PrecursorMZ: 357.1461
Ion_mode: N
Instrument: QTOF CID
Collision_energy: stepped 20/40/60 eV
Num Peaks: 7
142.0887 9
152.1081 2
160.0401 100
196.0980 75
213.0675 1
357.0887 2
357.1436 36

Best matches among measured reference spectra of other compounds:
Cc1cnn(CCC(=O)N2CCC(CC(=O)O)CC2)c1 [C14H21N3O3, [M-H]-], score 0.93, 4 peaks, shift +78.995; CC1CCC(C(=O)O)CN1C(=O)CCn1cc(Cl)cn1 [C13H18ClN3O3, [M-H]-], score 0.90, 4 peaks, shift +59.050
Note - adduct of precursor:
[M-H]-
Which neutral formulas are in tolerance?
C12H28ClN4O4P (-0.8 ppm), C19H22N2O5 (+1.4 ppm), C14H23ClN6O3 (+3.8 ppm), C12H19FN8O4 (+5.7 ppm), C24H22O3 (-9.8 ppm); 76 CHNOPSFCl formulas within 10 ppm
From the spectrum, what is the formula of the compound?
C19H22N2O5
Precursor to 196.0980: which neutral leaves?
C9H7NO2
What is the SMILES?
Cc1ccc2c(c1)C(=O)N(CCC(=O)NC1(C(=O)O)CCCCC1)C2=O
